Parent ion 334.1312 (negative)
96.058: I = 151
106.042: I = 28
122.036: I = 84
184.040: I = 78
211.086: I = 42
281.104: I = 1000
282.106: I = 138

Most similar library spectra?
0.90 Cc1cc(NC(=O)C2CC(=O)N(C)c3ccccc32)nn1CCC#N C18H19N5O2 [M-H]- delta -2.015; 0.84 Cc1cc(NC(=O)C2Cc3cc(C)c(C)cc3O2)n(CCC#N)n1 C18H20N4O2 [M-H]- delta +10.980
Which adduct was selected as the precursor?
[M-H]-
Identify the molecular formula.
C18H17N5O2
Key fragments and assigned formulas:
281.104 C15H13N4O2-, 184.040 C11H6NO2-, 122.036 C5H4N3O-, 96.058 C4H6N3-
Deduced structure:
C(C(=O)Nc1cc(C)nn1CCC#N)c1coc(-c2ccccc2)n1
Identify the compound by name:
N-[1-(2-cyanoethyl)-3-methyl-1H-pyrazol-5-yl]-2-(2-phenyl-1,3-oxazol-4-yl)acetamide
Instrument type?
Bruker timsTOF Pro 2
CE:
stepped 20/40/60 eV
Collision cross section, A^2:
189.7
